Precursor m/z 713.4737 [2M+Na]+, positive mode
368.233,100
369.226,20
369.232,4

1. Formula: C20H31N3O2
2. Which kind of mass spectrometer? Bruker timsTOF Pro 2
3. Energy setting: 60 eV
4. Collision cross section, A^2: 264.9
